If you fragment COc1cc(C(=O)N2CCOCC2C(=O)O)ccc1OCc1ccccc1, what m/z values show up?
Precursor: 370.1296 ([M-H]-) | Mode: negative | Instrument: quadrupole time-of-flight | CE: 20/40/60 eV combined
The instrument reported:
**abundant [> 30 %]** 107.0135 122.0379 [C7H6O2-] 166.0271 257.0819 370.1296 [C20H20NO6-]
**less abundant [5–30 %]** 258.0790 [C14H12NO4-] 302.0599
**low abundance [≤ 5 %]** 79.0186 [C5H3O-] 189.0431 [C10H7NO3-] 198.0684 [C13H10O2-] 204.0661 [C11H10NO3-] 213.0929 [C14H13O2-]
